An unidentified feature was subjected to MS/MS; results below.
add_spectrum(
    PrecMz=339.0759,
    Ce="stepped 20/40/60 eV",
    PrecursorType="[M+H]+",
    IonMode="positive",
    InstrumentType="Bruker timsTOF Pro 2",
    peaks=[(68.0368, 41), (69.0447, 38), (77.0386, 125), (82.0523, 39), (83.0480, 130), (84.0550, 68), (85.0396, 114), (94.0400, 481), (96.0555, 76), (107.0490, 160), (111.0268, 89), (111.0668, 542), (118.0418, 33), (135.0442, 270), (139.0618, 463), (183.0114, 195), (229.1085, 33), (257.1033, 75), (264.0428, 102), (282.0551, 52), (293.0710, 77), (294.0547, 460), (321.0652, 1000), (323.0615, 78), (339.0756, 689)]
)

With [M+H]+ as the ion type, we get M = 339.0759 - 1.0073 = 338.0686.
For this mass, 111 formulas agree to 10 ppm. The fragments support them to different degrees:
C13H14N4O5S +0.4 ppm, 97%
C15H11N6O2P +1.5 ppm, 93%
C10H15FN4O6S -3.0 ppm, 96%
Given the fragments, C13H14N4O5S is the most plausible formula (+0.4 ppm; RDBE 9).
Explained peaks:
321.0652 C13H13N4O4S+, loss of water (H2O)
294.0547 C12H12N3O4S+, loss of formamide (or NH3 + CO) (CH3NO)
139.0618 C5H7N4O+, loss of C8H8O4S
111.0668 C4H7N4+, loss of C9H8O5S
94.0400 C4H4N3+, loss of C9H11NO5S
Fragments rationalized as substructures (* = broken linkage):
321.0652 *C(=O)c1ccc(S(=O)(=O)Nc2cnn(CC(N)=O)c2)c(C)c1
294.0547 *Cn1cc(NS(=O)(=O)c2ccc(C(=O)O)cc2C)cn1
139.0618 *Nc1cnn(CC(N)=O)c1
94.0400 *Cn1cc(N*)cn1
Best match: Cc1cc(C(=O)O)ccc1S(=O)(=O)Nc1cnn(CC(N)=O)c1 [C13H14N4O5S]
Other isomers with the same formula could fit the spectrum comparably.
